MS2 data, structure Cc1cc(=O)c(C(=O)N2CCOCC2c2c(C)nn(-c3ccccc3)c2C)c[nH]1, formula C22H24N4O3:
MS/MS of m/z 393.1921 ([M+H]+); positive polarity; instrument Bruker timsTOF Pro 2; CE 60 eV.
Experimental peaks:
above 30% of base peak: m/z 136.040; 135.056
5-30%: m/z 215.119; 186.115; 185.108; 179.082; 130.067; 118.066; 108.045; 92.050; 80.050; 77.039
CCS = 185.7
